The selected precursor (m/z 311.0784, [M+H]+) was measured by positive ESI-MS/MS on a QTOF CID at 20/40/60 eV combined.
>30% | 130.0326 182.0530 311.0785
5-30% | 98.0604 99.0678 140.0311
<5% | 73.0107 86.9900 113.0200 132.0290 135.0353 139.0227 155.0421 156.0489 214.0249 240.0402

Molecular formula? C13H12F2N4OS
Which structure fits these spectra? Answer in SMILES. CN1CCC(Sc2n[nH]c(-c3cc(F)cc(F)c3)n2)C1=O
